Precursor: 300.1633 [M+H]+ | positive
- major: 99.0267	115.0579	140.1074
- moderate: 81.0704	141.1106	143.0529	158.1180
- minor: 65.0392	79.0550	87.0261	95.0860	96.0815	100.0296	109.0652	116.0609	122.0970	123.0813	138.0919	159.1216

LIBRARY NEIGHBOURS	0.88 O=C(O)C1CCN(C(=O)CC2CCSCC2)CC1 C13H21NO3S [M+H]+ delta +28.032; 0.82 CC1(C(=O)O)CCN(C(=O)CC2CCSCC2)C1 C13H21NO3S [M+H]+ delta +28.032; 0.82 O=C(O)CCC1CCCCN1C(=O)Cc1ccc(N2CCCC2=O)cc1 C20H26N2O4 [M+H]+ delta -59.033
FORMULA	C15H25NO3S
FRAGMENTS	158.1180 C8H16NO2+, 143.0529 C7H11OS+, 140.1074 C8H14NO+, 123.0813 C8H11O+, 122.0970 C8H12N+, 115.0579 C6H11S+, 99.0267 C5H7S+, 81.0704 C6H9+
GROUPS	carboxylic acid; amide; thioether; piperidine
SMILES	O=C(O)CCC1CCCCN1C(=O)CC1CCSCC1
INSTRUMENT	Bruker timsTOF Pro 2
COLLISION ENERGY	40 eV
CCS	173.0
